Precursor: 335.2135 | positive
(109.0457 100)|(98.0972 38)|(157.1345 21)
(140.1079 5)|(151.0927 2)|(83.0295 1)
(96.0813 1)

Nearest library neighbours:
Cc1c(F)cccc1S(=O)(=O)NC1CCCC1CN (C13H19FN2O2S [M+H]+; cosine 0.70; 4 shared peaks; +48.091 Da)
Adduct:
[M+H]+
Candidate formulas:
C20H31O2P (+0.2 ppm), C19H27FN2O2 (+1.7 ppm), C17H35O2PS (-9.9 ppm); 21 CHNOPSFCl formulas within 10 ppm
Neutral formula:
C19H27FN2O2
Parent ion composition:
C19H28FN2O2+
Top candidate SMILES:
O=C(C)NCC1CCN(C(=O)C(C)CCc2ccccc2F)CC1
Which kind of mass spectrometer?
Bruker timsTOF Pro 2
Energy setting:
40 eV
Collision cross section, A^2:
176.0
